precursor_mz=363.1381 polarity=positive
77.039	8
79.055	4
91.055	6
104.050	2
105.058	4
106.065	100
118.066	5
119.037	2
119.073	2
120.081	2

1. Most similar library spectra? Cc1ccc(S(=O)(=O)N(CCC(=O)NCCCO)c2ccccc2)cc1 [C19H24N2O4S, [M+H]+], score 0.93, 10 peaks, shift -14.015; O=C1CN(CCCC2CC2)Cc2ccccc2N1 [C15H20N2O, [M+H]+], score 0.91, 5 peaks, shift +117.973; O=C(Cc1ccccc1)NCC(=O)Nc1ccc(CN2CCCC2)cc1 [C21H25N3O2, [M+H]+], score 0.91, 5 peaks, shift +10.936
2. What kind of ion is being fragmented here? [M+H]+
3. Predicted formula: C18H22N2O4S
4. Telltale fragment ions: 77.039 = phenyl
5. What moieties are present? amide, alcohol, aniline nitrogen, sulfonamide, benzene ring
6. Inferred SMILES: Cc1ccc(S(=O)(=O)N(CCC(=O)NCCO)c2ccccc2)cc1
7. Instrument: Bruker timsTOF Pro 2
8. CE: 60 eV
9. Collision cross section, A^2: 180.9
